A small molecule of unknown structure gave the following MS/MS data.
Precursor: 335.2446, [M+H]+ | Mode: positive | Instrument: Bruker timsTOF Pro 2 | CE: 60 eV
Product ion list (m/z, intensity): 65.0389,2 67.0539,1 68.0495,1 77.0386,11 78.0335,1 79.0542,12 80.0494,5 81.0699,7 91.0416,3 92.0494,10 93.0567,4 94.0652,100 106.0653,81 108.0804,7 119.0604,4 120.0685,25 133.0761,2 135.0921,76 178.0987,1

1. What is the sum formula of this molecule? C18H30N4O2
2. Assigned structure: CC(C)OC1CC(NC(=O)NCc2cccc(N(C)C)n2)C1(C)C
